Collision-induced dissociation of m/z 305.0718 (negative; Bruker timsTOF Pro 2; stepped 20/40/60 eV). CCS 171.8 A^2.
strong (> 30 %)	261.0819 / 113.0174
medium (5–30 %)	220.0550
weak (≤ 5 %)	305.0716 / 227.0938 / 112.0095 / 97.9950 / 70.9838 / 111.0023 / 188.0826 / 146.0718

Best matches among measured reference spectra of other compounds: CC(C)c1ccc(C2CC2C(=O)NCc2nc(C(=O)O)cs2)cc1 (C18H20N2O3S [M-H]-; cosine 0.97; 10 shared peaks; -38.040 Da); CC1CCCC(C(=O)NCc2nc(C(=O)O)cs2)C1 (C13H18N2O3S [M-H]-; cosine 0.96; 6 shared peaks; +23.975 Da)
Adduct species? [M-H]-
Formula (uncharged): C13H14N4O3S
Interpreted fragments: 261.0819 C12H13N4OS-; 113.0174 C4H5N2S-
Neutral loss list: CO2 (carbon dioxide) to 261.0819
Give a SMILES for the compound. N(Cc1nc(C(=O)O)cs1)C(=O)c1cnn2c1CCCC2
